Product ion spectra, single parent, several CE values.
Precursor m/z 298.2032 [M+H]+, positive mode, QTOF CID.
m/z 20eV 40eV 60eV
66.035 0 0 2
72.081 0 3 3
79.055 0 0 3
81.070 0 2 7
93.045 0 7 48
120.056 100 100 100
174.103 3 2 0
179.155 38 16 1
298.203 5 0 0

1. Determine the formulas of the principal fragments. 179.155 C11H19N2+; 120.056 C6H6N3+; 93.045 C5H5N2+
2. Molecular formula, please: C17H23N5
3. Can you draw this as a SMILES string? CC(C)C(NC1CCCC(C#N)C1)c1nnc2ccccn12
